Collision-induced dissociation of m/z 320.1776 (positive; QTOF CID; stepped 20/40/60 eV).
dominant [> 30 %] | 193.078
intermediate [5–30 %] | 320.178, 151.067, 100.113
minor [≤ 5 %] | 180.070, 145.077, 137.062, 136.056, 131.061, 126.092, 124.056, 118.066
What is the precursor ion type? [M+H]+
exact_mass_neutral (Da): 319.1696
What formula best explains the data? C17H22FN3O2
Annotated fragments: 193.078 C10H10FN2O+, 180.070 C9H9FN2O+, 151.067 C8H8FN2+, 126.092 C7H12NO+, 100.113 C6H14N+
What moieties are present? amide, lactam, aniline nitrogen, benzene ring, aryl fluoride
Name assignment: 6-{[2-(azepan-1-yl)-2-oxoethyl]amino}-7-fluoro-1,2,3,4-tetrahydroquinolin-2-one
Top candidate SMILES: O=C1CCc2cc(NCC(=O)N3CCCCCC3)c(F)cc2N1
